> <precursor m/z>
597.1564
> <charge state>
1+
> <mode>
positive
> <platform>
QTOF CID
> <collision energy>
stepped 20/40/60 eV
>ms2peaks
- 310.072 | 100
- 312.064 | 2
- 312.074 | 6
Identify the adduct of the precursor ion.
[2M+Na]+
Give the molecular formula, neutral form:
C12H17NO5S
Formula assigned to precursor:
C24H34N2NaO10S2+
